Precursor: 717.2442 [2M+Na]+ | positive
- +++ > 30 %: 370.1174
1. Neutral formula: C20H17N3O3
2. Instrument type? Bruker timsTOF Pro 2
3. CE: 40 eV
4. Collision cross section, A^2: 269.0
